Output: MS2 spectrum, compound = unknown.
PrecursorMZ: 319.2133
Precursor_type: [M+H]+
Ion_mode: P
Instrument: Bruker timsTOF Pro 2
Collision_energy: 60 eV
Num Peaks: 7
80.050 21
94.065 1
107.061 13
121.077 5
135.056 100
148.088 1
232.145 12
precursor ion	C17H27N4O2+
fragments	232.145 C13H18N3O+, 135.056 C7H7N2O+, 121.077 C7H9N2+, 107.061 C6H7N2+, 80.050 C5H6N+
neutral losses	C4H9NO (morpholine) to 232.145
formula	C17H26N4O2
rdbe	7
smiles	CNc1ccc(C(=O)N2CCCCC2CN2CCOCC2)cn1
